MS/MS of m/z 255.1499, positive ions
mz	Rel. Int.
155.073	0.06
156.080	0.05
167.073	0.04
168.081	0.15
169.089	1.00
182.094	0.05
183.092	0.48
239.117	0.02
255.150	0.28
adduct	[M+H]+
candidate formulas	C16H18N2O (+2.8 ppm), C14H23O2P (-3.7 ppm), C10H20F2N2O3 (-6.2 ppm); 13 CHNOPSFCl formulas within 10 ppm
formula	C16H18N2O
precursor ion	C16H19N2O+
fragments	183.092 C12H11N2+, 169.089 C12H11N+, 168.081 C12H10N+
smiles	CC(C)C(=O)NCc1ccc(-c2cccnc2)cc1
instrument	Bruker timsTOF Pro 2
collision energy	40 eV
ccs	171.9
